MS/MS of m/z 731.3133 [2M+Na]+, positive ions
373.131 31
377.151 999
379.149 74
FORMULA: C17H26N2O4S
INSTRUMENT: Bruker timsTOF Pro 2
COLLISION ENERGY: 40 eV
CCS: 266.8
